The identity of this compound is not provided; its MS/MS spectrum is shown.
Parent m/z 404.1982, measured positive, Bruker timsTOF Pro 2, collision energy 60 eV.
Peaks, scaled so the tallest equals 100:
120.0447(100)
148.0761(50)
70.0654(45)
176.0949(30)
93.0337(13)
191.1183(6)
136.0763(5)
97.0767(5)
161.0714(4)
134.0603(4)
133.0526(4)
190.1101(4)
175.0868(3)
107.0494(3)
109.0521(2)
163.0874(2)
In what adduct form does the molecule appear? [M+H]+
Mass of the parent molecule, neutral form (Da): 403.1896
Formula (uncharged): C24H25N3O3
What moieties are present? amide, phenol, tertiary amine, aniline nitrogen, benzene ring, piperazine
Annotated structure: O=C(CN1CCN(c2ccc(O)cc2)CC1)Nc1ccccc1Oc1ccccc1
